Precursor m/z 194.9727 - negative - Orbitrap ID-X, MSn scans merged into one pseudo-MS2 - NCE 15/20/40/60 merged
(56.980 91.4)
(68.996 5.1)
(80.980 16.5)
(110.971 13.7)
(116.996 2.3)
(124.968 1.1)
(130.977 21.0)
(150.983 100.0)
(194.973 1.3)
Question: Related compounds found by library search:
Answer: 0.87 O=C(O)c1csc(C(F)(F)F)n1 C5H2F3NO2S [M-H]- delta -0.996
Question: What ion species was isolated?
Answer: [M-H]-
Question: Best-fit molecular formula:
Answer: C6H3F3O2S
Question: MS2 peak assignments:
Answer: 150.983 C5H2F3S-; 130.977 C5HF2S-; 110.971 C5FS-; 80.980 C4HS-; 68.996 CF3-
Question: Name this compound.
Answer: 5-(trifluoromethyl)thiophene-2-carboxylic acid
Question: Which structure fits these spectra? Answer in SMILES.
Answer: O=C(O)c1ccc(C(F)(F)F)s1
